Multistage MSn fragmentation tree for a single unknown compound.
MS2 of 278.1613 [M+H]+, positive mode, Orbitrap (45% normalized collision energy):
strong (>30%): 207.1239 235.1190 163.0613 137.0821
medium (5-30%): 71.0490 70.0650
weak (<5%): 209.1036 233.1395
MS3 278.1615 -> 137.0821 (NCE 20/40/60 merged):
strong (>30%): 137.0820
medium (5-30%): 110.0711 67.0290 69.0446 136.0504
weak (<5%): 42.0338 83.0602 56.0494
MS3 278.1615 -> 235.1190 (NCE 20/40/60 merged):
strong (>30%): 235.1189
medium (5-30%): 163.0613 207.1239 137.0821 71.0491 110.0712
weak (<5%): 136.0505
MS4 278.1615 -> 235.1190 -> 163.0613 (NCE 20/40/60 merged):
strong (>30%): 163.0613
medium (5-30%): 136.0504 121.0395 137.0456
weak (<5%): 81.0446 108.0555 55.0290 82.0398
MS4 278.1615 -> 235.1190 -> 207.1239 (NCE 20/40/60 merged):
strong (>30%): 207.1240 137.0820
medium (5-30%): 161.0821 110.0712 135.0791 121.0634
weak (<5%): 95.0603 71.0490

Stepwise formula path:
C13H20N5O2+ -(C7H11NO2)-> C6H9N4+
C13H20N5O2+ -(C2H5N)-> C11H15N4O2+ -(C4H8O)-> C7H7N4O+
C13H20N5O2+ -(C2H5N)-> C11H15N4O2+ -(CO)-> C10H15N4O+
Which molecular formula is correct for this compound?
C13H19N5O2
Which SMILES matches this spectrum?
n1cc(NC(=O)C2CCCO2)cnc1N1CCNCC1
